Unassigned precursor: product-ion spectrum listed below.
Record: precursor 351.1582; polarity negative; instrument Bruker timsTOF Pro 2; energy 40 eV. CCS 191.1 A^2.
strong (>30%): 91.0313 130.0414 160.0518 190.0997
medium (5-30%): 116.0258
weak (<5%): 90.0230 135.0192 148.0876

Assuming [M-H]-, what neutral mass results? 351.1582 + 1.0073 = 352.1655 Da.
For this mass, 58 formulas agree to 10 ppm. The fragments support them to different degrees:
C15H21FN6O3 -1.3 ppm, 100%
C18H20N6O2 +2.0 ppm, 100%
C16H25N4O3P -2.7 ppm, 100%
C13H21ClN10 +4.4 ppm, 100%
C17H24N2O6 +5.8 ppm, 100%
Although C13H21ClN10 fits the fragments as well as C18H20N6O2 does, the formula is C18H20N6O2 (+2.0 ppm, RDBE 12).
Candidate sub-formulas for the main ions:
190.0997 C10H12N3O-, loss of C8H7N3O
160.0518 C8H6N3O-, loss of C10H13N3O
148.0876 C8H10N3-, loss of C10H9N3O2
130.0414 C7H4N3-, loss of C11H15N3O2
116.0258 C6H2N3-, loss of C12H17N3O2
91.0313 C5H3N2-, loss of C13H16N4O2
Give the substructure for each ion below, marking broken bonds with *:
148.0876 *c1ccnc(N2CCCC2)n1
91.0313 *c1cc(C#N)c[nH]1
Record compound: 5-{2-[2-(pyrrolidin-1-yl)pyrimidin-4-yl]morpholine-4-carbonyl}-1H-pyrrole-3-carbonitrile [C18H20N6O2] N#Cc1c[nH]c(C(=O)N2CCOC(c3ccnc(N4CCCC4)n3)C2)c1
